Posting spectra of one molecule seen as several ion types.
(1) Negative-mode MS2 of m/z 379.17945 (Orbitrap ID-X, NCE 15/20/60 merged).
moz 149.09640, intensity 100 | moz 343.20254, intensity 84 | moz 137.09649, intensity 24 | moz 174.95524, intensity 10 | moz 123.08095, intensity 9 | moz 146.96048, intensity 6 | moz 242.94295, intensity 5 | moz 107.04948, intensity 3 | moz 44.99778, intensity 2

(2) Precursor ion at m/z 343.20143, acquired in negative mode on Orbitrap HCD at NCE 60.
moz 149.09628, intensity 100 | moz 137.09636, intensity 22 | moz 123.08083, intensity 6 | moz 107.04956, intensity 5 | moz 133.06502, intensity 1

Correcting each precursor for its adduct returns 344.2100 from 379.17945 as [M+Cl]-, 344.2087 from 343.20143 as [M-H]-.
Write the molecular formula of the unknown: C20H28N2O3
Major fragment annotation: from the [M+Cl]- precursor, 343.20254 C20H27N2O3-, 149.09640 C10H13O-, 137.09649 C9H13O-, 123.08095 C8H11O-
Identity: N'-[(1Z)-3,3-dimethyl-5-oxocyclohexylidene]-2-[5-methyl-2-(propan-2-yl)phenoxy]acetohydrazide
Structure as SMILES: N(N=C1CC(=O)CC(C)(C)C1)C(=O)COc1cc(C)ccc1C(C)C
